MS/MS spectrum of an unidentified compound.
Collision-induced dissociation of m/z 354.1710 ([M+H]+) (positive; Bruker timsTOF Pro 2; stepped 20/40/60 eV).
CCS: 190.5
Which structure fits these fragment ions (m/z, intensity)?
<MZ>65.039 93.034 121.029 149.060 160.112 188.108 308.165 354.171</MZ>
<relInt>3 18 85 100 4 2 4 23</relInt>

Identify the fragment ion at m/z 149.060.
C9H9O2+
List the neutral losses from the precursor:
CH2O2 (formic acid (or H2O + CO)) to 308.165
Elemental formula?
C21H23NO4
Contained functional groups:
carboxylic acid, amide, benzene ring, piperidine
2D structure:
CCOc1ccc(C(=O)N2CCC(C(=O)O)(c3ccccc3)CC2)cc1
